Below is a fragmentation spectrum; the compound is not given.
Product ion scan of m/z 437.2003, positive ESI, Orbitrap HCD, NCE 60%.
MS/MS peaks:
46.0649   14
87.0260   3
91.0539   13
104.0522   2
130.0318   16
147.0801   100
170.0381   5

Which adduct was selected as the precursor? [M+H]+
What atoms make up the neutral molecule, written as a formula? C24H28N4O2S
Deduced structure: CC(C)c1ccc(C(=O)NC(Cc2ccccc2)c2nnc(N3CCSCC3)o2)cc1
